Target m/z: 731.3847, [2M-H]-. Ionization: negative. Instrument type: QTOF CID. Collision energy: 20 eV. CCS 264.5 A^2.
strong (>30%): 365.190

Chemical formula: C19H27FN2O4. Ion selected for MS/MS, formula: C38H53F2N4O8-. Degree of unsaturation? 7.
